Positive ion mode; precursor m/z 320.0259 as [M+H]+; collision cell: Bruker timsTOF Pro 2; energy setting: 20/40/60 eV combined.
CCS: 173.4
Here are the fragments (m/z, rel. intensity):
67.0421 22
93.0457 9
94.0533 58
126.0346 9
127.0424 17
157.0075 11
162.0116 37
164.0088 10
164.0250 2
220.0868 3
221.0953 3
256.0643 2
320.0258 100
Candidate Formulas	C14H10ClN3O2S (+1.2 ppm), C10F3N9O (+2.6 ppm), C12H12ClFNO4P (+3.1 ppm), C15H11ClNO3P (+6.6 ppm), C9H7F6N3OS (-8.7 ppm); 78 CHNOPSFCl formulas within 10 ppm
Formula	C14H10ClN3O2S
Groups	sulfonamide, benzene ring, pyridine, aryl chloride
Smiles	O=S(=O)(Nc1ccncc1)c1ccc(Cl)c2ncccc12
